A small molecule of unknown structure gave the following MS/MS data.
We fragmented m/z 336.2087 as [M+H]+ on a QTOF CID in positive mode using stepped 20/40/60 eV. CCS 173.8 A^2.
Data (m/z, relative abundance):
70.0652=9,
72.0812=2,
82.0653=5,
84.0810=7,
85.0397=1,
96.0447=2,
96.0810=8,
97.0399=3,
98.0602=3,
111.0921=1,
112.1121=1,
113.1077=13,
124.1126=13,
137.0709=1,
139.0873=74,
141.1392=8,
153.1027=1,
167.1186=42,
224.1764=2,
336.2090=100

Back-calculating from [M+H]+, 336.2087 - 1.0073 yields a neutral mass of 335.2014 Da.
20 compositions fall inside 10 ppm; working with C18H26FN3O2 (+1.5 ppm; RDBE 7).
Given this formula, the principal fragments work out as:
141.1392 C8H17N2+, loss of C10H10FNO2
124.1126 C8H14N+, loss of C10H13FN2O2
113.1077 C6H13N2+, loss of C12H14FNO2
97.0399 C4H5N2O+, loss of C14H22FNO
96.0810 C6H10N+, loss of C12H17FN2O2
84.0810 C5H10N+, loss of C13H17FN2O2
82.0653 C5H8N+, loss of C13H19FN2O2
70.0652 C4H8N+, loss of C14H19FN2O2; pyrrolinium (proline/pyrrolidine immonium)
Observed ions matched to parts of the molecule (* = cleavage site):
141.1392 *N1CCC(N2CCCC2)C1
124.1126 *CCC(C*)N1CCCC1
84.0810 *C(*)N1CCCC1
82.0653 *C(*)N1CCCC1
Formula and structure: C18H26FN3O2; CC(CNC(=O)N1CCC(N2CCCC2)C1)Oc1ccccc1F
